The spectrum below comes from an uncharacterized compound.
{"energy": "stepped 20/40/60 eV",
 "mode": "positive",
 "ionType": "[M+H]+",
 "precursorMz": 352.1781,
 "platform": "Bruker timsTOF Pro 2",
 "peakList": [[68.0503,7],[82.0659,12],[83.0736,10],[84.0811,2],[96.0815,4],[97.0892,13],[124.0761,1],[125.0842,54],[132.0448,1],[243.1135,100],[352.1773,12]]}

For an [M+H]+ ion, the uncharged species has mass 352.1781 - 1.0073 = 351.1708 Da.
Got 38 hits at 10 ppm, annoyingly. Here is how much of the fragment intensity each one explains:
C16H22FN5O3 +0.4 ppm, 100%
C13H27Cl2N7 +0.9 ppm, 100%
C19H21N5O2 +3.7 ppm, 100%
C14H22ClN9 +6.1 ppm, 100%
Fragment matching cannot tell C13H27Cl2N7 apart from C19H21N5O2; the correct formula is C19H21N5O2 (+3.7 ppm, RDBE 12).
Assigned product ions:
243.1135 C14H15N2O2+, loss of C5H7N3
97.0892 C6H11N+, loss of C13H11N4O2
96.0815 C6H10N+, loss of C13H12N4O2
83.0736 C5H9N+, loss of C14H13N4O2
82.0659 C5H8N+, loss of C14H14N4O2
68.0503 C4H6N+, loss of C15H16N4O2
Interpreted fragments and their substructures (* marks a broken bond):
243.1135 *CC1CCCN1C(=O)COc1ccccc1C#N
83.0736 *CC1CCCN1*
82.0659 *CC1CCCN1*
68.0503 *C1CCCN1*
The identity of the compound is N#Cc1ccccc1OCC(=O)N1CCCC1Cn1cc(C2CC2)nn1, formula C19H21N5O2.
